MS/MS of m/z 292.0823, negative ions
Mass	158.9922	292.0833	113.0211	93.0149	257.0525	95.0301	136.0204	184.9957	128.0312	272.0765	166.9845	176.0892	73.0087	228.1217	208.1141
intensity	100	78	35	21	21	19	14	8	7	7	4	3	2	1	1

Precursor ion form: [M-H]-. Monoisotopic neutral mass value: 293.0897. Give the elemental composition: C12H17F2NO3S. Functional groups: methoxy, sulfonamide, benzene ring, aryl fluoride. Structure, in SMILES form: COC(CNS(=O)(=O)c1cccc(F)c1F)C(C)C. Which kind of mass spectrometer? Bruker timsTOF Pro 2. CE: 20/40/60 eV combined. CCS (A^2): 162.5.
